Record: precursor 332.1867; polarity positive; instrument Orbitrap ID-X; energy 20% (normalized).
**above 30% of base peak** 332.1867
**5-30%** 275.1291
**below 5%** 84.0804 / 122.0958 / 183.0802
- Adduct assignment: [M+H]+
- Suggest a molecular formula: C20H21N5
- Annotate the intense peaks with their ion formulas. 275.1291 C17H15N4+
- Proposed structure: CN1CCN(c2nnc(-c3ccccc3)c(-c3ccccc3)n2)CC1
- Identified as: 3-(4-methylpiperazino)-5,6-diphenyl-1,2,4-triazine
